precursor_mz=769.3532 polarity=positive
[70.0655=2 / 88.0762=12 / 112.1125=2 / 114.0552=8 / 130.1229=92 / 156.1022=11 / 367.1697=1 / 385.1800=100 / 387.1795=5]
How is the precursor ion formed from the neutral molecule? [2M+H]+. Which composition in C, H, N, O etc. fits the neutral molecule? C18H28N2O5S. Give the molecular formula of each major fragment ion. 156.1022 C8H14NO2+; 130.1229 C7H16NO+; 88.0762 C4H10NO+. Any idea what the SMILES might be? COCCS(=O)(=O)c1ccc(CNC(=O)N2CCC(C)OC(C)C2)cc1. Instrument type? Bruker timsTOF Pro 2. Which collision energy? stepped 20/40/60 eV. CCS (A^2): 268.8.
